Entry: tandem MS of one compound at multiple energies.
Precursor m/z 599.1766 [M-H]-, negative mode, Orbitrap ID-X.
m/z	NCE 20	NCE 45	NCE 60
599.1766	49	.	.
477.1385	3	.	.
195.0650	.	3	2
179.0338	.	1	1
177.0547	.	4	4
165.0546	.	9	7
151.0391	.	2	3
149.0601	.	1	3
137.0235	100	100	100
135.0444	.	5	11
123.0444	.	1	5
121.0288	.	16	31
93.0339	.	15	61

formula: C30H32O13
smiles: CC12CC3(O)OC(O1)C1(COC(=O)c4ccc(O)cc4)C3CC21OC1OC(COC(=O)c2ccccc2)C(O)C(O)C1O
name: Benzoyloxypaeoniflorin
main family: Paeoniaceae
